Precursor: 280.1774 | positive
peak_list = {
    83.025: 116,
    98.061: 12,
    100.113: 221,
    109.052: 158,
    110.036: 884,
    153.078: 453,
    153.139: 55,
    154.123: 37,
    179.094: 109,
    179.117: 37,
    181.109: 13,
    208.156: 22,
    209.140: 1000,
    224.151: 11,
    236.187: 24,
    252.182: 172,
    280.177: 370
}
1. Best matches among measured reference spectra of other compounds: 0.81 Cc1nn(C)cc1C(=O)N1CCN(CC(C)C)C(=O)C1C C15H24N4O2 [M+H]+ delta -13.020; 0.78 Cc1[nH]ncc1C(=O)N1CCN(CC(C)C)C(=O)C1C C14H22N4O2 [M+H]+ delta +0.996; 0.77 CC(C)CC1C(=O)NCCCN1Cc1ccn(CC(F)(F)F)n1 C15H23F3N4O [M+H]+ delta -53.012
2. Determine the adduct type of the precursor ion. [M+H]+
3. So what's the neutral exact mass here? 279.1695
4. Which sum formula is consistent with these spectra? C13H21N5O2
5. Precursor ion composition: C13H22N5O2+
6. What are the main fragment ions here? 252.182 C12H22N5O+; 209.140 C10H17N4O+; 179.094 C8H11N4O+; 153.139 C9H17N2+; 153.078 C6H9N4O+; 110.036 C4H4N3O+; 109.052 C4H5N4+; 100.113 C6H14N+
7. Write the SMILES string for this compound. CC(C)CN1CCN(C(=O)c2cnn(C)n2)C(C)C1=O
8. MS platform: Bruker timsTOF Pro 2
9. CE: stepped 20/40/60 eV
10. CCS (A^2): 167.6
